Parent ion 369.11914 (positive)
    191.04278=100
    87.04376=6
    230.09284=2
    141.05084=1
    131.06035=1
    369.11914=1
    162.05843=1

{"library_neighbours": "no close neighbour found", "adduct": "[M+H]+", "formula": "C13H19F3N4O3S", "smiles": "Cc1nn(CC(F)(F)F)cc1C(=O)N1CCCC(CS(N)(=O)=O)C1", "instrument": "Orbitrap ID-X", "collision_energy": "NCE 30%"}
